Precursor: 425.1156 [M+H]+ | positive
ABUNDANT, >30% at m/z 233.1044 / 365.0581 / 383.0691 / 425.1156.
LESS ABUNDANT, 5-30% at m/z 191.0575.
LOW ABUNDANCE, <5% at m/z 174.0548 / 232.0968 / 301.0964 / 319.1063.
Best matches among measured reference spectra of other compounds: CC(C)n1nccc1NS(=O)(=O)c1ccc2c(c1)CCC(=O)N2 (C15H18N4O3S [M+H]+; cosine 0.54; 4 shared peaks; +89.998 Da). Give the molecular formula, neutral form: C22H20N2O5S. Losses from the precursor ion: C3H6 (propene) to 383.0691. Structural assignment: Cc1oc2ccc(NS(=O)(=O)c3cccc4cccnc34)cc2c1C(=O)OC(C)C. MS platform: Orbitrap ID-X. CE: NCE 20.
